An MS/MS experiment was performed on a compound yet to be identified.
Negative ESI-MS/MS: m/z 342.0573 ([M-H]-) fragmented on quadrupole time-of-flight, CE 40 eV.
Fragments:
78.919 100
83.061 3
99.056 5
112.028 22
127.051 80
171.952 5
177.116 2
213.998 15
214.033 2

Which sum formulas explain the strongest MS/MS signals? 213.998 C7H9BrN3-; 171.952 C4H3BrN3-; 127.051 C5H7N2O2-; 99.056 C4H7N2O-; 78.919 Br-
m/z 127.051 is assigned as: C5H7N2O2-
Chemical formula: C12H18BrN5O2
RDBE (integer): 6
Substance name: (2S)-2-({5-bromo-2-[(propan-2-yl)amino]pyrimidin-4-yl}formamido)-N-methylpropanamide
Which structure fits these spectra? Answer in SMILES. CNC(=O)C(C)NC(=O)c1nc(NC(C)C)ncc1Br
